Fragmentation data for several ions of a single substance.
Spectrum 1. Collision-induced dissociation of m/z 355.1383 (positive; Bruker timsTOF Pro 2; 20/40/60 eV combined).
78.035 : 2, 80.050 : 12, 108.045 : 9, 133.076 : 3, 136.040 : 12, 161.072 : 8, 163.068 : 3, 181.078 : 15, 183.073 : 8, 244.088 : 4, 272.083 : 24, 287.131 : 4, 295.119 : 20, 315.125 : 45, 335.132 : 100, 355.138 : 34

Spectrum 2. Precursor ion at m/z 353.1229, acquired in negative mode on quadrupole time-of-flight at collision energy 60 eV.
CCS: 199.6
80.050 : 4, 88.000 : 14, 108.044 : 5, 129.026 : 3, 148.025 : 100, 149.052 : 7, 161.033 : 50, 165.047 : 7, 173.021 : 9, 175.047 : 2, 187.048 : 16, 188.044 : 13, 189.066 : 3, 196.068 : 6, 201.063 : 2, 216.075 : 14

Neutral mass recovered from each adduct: 354.1310 from 355.1383 as [M+H]+, 354.1302 from 353.1229 as [M-H]-.
Proposed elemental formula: C16H17F3N4O2. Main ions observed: from the [M+H]+ precursor, 335.132 C16H17F2N4O2+; 315.125 C16H16FN4O2+; 295.119 C16H15N4O2+; 183.073 C9H9F2N2+; 136.040 C7H6NO2+. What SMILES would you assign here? Cn1ccc(C(=O)N2CCCC(c3ncc(C(F)(F)F)[nH]3)C2)cc1=O.
